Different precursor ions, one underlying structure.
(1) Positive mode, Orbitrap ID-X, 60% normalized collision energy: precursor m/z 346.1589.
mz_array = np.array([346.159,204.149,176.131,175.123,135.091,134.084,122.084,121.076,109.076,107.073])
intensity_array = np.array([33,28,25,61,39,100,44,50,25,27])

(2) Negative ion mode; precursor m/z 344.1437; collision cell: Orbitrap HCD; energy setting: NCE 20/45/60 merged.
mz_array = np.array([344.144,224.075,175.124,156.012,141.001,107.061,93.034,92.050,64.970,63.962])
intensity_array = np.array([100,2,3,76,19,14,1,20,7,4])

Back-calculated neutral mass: 345.1516 from 346.1589 as [M+H]+, 345.1510 from 344.1437 as [M-H]-.
Which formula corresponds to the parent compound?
C18H23N3O2S
For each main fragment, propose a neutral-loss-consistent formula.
from the [M+H]+ precursor, 175.123 C11H15N2+, 135.091 C8H11N2+, 134.084 C8H10N2+, 122.084 C7H10N2+, 121.076 C7H9N2+
Please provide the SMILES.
Cc1cc(N2CCC(CNS(=O)(=O)c3ccccc3)CC2)ccn1
